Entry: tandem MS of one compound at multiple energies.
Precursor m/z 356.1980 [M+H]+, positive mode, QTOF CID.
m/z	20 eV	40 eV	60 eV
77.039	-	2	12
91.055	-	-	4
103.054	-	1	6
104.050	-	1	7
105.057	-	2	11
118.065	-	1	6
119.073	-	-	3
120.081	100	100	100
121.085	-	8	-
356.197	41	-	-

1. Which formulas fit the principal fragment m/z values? 120.081 C8H10N+, 105.057 C7H7N+, 77.039 C6H5+
2. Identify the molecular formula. C20H25N3O3
3. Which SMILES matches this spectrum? Cc1ccoc1C(=O)NC1CCN(C(=O)CN(C)c2ccccc2)CC1
